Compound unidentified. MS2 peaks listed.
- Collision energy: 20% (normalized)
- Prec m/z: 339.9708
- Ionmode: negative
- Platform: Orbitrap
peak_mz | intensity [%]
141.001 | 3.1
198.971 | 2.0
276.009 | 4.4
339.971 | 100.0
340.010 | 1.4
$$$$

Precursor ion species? [M-H]-
What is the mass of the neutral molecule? 340.9793
Proposed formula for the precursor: C13H8Cl2N3O2S-
Fragment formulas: 141.001 C6H5O2S-
Propose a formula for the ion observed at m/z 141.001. C6H5O2S-
Loss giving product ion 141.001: C7H3Cl2N3
Proposed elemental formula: C13H9Cl2N3O2S
Rings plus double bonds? 10
Groups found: sulfonamide, benzene ring, imidazole, aryl chloride
Compound: N-(5,6-dichloro-1H-benzimidazol-2-yl)benzenesulfonamide
Canonical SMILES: O=S(=O)(Nc1nc2cc(Cl)c(Cl)cc2[nH]1)c1ccccc1
